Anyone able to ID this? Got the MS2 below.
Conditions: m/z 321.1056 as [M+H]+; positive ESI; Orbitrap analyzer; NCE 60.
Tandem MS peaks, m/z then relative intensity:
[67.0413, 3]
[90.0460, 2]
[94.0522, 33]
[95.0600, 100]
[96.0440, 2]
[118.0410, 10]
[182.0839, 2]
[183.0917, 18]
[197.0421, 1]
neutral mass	320.0983
precursor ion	C19H17N2OS+
fragments	183.0917 C12H11N2+; 95.0600 C5H7N2+; 94.0522 C5H6N2+
formula	C19H16N2OS
rdbe	13
groups	amide, thioether, benzene ring, pyridine
name	2-phenyl-2-(phenylsulfanyl)-N-(pyridin-4-yl)acetamide
smiles	O=C(Nc1ccncc1)C(Sc1ccccc1)c1ccccc1
